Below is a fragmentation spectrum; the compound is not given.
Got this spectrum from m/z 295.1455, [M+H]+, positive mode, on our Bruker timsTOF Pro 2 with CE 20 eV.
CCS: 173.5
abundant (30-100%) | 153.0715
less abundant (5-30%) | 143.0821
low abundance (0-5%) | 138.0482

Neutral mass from [M+H]+: 295.1455 - 1.0073 = 294.1382 Da.
Taking C15H19FN2O3 from the 26 candidates at 10 ppm (+0.9 ppm error, RDBE 7).
Sub-formulas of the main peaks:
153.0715 C9H10FO+, loss of C6H10N2O2
143.0821 C6H11N2O2+, loss of C9H9FO
Solution: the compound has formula C15H19FN2O3 and SMILES COc1ccc(F)cc1C(C)NC(=O)C1CC(=O)N(C)C1.
No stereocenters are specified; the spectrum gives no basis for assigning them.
